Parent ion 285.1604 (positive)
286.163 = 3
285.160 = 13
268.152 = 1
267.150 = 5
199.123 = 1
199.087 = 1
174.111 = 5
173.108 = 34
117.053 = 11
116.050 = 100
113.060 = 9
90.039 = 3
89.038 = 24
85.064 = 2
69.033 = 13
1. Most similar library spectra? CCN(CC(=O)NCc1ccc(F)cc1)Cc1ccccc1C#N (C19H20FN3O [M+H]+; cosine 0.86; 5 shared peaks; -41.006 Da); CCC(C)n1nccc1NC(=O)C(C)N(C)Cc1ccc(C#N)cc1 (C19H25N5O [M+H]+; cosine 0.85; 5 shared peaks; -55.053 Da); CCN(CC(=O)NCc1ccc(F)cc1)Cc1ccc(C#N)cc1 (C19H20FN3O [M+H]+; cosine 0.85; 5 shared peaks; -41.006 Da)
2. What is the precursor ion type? [M+H]+
3. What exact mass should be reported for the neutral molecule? 284.1525
4. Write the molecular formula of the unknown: C17H20N2O2
5. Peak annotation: 173.108 C11H13N2+, 116.050 C8H6N+, 89.038 C7H5+
6. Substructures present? amide; nitrile; benzene ring
7. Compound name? N-[(4-cyanophenyl)methyl]-N-cyclopropyl-2-methyloxolane-3-carboxamide
8. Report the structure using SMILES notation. CC1OCCC1C(=O)N(Cc1ccc(C#N)cc1)C1CC1
9. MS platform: Bruker timsTOF Pro 2
10. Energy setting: 20/40/60 eV combined
11. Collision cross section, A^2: 169.7
